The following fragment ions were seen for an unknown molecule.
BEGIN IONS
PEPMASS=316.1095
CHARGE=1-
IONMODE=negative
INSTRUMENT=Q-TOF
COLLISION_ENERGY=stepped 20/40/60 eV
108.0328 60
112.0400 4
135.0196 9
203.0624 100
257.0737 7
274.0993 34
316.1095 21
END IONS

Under [M-H]-, neutral M equals 316.1095 + 1.0073 = 317.1168 Da.
Formula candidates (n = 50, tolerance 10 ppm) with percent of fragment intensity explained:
C19H15N3O2 +1.1 ppm, 100%
C9H13F2N9O2 +2.4 ppm, 100%
C16H16FN3O3 -2.5 ppm, 100%
C11H19N5O4S +3.2 ppm, 100%
C14H16ClN7 +3.8 ppm, 100%
Tie-break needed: C16H16FN3O3 = C19H15N3O2 on fragment coverage. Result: C16H16FN3O3 (-2.5 ppm, RDBE 10).
Fragment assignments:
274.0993 C14H13FN3O2-, loss of ketene (C2H2O)
257.0737 C14H10FN2O2-, loss of C2H5NO
203.0624 C11H8FN2O-, loss of C5H7NO2
135.0196 C6H3N2O2-, loss of C10H12FNO
112.0400 C5H6NO2-, loss of C11H9FN2O
108.0328 C5H4N2O-, loss of C11H11FNO2
Candidate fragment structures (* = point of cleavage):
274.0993 *NC(C)C(=O)Nc1ccc(Oc2ccc(F)cc2)cn1
257.0737 *C(C)C(=O)Nc1ccc(Oc2ccc(F)cc2)cn1
203.0624 *Nc1ccc(Oc2ccc(F)cc2)cn1
135.0196 *Oc1ccc(NC(*)=O)nc1
So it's CC(=O)NC(C)C(=O)Nc1ccc(Oc2ccc(F)cc2)cn1, which fits C16H16FN3O3.
